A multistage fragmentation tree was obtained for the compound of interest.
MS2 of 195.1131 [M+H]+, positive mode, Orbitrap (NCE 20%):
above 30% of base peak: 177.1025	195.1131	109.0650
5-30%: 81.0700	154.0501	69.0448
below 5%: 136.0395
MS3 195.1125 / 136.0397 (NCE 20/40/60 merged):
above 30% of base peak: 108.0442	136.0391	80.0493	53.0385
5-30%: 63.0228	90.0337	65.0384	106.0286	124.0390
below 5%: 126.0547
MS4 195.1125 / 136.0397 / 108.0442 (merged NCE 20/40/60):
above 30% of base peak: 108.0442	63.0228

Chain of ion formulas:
C10H15N2O2+, minus C3H9N gives C7H6NO2+, minus CO gives C6H6NO+
Question: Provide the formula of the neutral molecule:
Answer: C10H14N2O2
Question: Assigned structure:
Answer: O=C(O)C1CCCCC1n1cccn1
